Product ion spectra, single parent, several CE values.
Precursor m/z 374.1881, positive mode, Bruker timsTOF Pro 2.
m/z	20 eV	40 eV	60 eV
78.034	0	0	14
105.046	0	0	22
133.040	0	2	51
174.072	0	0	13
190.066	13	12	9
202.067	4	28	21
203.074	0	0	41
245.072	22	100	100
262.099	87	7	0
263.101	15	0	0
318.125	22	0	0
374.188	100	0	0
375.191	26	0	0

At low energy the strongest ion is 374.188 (C20H25FN3O3+), but at high energy 245.072 (C13H10FN2O2+) outgrows it.
{"adduct": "[M+H]+", "formula": "C20H24FN3O3", "smiles": "CC1(C)CC(NC(=O)NCc2ccc(Oc3ccc(F)cc3)nc2)CCO1"}
